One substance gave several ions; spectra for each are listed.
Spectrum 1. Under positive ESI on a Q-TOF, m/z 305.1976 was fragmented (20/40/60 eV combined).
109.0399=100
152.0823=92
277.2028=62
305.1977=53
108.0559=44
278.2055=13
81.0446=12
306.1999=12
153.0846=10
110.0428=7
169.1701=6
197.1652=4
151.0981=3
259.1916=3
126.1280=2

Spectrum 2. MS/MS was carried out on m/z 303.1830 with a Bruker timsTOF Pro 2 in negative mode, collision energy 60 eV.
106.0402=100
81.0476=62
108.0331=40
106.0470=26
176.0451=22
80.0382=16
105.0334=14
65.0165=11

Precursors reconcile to 304.1903 from 305.1976 as [M+H]+; 304.1903 from 303.1830 as [M-H]-.
{"formula": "C16H24N4O2", "fragments": "from the [M+H]+ precursor, 277.2028 C15H25N4O+; 152.0823 C7H10N3O+; 109.0399 C5H5N2O+; 108.0559 C5H6N3+; 81.0446 C4H5N2+", "smiles": "Cc1nc(C(=O)N2CCNC(=O)C2CC2CCCCC2)c[nH]1"}
